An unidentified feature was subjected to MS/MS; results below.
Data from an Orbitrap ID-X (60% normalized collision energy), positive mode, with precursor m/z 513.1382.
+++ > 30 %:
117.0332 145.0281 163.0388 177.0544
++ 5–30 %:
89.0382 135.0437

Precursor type [M+H-H2O]+; M(neutral) = 513.1382 + 17.0033 = 530.1415 Da.
We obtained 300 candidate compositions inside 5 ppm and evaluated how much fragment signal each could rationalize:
C21H27ClN4O10 -0.2 ppm, 100%
C20H27N4O11P +0.2 ppm, 100%
C31H28ClO4P +0.2 ppm, 100%
C21H26F4O11 +0.7 ppm, 100%
C26H26O12 -1.8 ppm, 100%
Rather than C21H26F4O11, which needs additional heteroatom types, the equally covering C26H26O12 is selected (-1.8 ppm, RDBE 14).
What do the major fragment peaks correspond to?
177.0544 C10H9O3+, loss of C16H16O8; feruloyl acylium
163.0388 C9H7O3+, loss of C17H18O8; caffeoyl acylium
145.0281 C9H5O2+, loss of C17H20O9
135.0437 C8H7O2+, loss of C18H18O9
117.0332 C8H5O+, loss of C18H20O10
89.0382 C7H5+, loss of C19H20O11
Rough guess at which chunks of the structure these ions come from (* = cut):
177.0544 *C(=O)C=Cc1ccc(O)c(OC)c1
163.0388 *C(=O)C=Cc1ccc(O)c(O)c1
135.0437 *C=Cc1ccc(O)c(O)c1
What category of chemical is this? Organooxygen compounds
Name: 4-Caffeoyl-5-feruloylquinic acid; Formula: C26H26O12; SMILES: COc1cc(C=CC(=O)OC2CC(O)(C(=O)O)CC(O)C2OC(=O)C=Cc2ccc(O)c(O)c2)ccc1O
Remember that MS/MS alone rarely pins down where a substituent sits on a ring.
